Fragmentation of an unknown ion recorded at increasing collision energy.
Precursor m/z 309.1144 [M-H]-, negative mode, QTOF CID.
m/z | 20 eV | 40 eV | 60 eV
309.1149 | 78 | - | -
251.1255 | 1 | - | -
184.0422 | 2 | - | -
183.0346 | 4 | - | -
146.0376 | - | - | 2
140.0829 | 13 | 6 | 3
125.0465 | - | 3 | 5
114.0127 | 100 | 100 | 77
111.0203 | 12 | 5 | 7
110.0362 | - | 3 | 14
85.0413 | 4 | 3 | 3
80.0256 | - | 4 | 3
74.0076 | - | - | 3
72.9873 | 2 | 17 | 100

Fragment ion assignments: 114.0127 C3H4N3S-, 110.0362 C4H4N3O-. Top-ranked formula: C12H18N6O2S. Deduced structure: CC(NC(=O)Nc1nnc(C)s1)c1nc(C(C)(C)C)no1.
